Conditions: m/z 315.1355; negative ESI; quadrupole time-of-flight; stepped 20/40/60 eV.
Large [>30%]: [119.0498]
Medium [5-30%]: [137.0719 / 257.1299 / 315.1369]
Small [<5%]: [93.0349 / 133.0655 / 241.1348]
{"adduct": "[M-H]-", "neutral_mass": "316.1423", "precursor_ion": "C17H19N2O4-", "formula": "C17H20N2O4", "rdbe": "9", "smiles": "Cc1ccc(C(=O)NC(C)c2ccc(OCC(=O)O)cc2)n1C"}
